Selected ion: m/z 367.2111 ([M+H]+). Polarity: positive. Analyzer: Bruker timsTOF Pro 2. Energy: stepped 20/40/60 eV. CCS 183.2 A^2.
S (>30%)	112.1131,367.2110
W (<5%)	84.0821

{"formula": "C19H25F3N4", "groups": "tertiary amine, aniline nitrogen, nitrile, benzene ring, piperidine, piperazine, trifluoromethyl", "smiles": "CN1CCCCC1CN1CCN(c2ccc(C(F)(F)F)cc2C#N)CC1"}
